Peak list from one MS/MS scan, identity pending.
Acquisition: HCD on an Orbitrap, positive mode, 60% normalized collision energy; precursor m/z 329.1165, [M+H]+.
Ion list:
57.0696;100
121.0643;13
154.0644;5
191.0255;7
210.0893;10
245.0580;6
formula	C17H17ClN4O
smiles	CC(C)(C)C(=O)Nc1cc2nn(-c3ccccc3)nc2cc1Cl
